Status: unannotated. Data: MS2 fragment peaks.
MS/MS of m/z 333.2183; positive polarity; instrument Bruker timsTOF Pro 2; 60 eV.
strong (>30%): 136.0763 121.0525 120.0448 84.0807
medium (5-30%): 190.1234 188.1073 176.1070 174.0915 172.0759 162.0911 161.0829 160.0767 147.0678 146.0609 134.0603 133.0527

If [M+H]+ is correct, the neutral compound is 333.2183 - 1.0073 = 332.2110 Da.
The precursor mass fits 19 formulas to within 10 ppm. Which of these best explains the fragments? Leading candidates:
C19H28N2O3 +3.1 ppm, 100%
C17H25FN6 -4.4 ppm, 63%
C16H30ClFN4 -9.9 ppm, 87%
Going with C19H28N2O3 here - most fragments fit it, +3.1 ppm off, RDBE 7.
Assign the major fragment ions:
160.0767 C10H10NO+, loss of C9H19NO2
136.0763 C8H10NO+, loss of C11H19NO2
121.0525 C7H7NO+, loss of C12H22NO2
120.0448 C7H6NO+, loss of C12H23NO2
84.0807 C5H10N+, loss of C14H19NO3
Q: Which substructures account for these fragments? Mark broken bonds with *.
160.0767 *Oc1ccccc1N1CCC(*)C1
121.0525 *N(*)c1ccccc1OC
120.0448 *N(*)c1ccccc1OC
84.0807 *CC1CCN(*)C1
Final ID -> COc1ccccc1N1CCC(CNC(=O)COC2CCCC2)C1 | C19H28N2O3
